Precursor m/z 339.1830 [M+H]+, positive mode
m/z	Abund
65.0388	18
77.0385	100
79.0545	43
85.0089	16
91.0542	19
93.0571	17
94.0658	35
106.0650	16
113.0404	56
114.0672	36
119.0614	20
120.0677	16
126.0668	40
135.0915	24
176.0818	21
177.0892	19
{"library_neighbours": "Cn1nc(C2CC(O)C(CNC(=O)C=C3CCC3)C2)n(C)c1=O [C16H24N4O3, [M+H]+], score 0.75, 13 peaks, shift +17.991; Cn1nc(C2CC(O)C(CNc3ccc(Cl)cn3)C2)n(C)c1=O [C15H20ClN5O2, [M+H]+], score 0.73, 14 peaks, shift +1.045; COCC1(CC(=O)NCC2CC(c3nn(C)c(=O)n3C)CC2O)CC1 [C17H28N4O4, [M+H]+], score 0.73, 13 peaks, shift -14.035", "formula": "C16H23FN4O3", "fragments": "176.0818 C9H10N3O+, 114.0672 C4H8N3O+, 113.0404 C6H6FO+, 79.0545 C6H7+, 77.0385 C6H5+", "smiles": "C1(c2nn(C)c(=O)n2C)CC(O)C(CNC(=O)C(F)=C2CCC2)C1", "instrument": "Bruker timsTOF Pro 2", "collision_energy": "60 eV", "ccs": "178.7"}
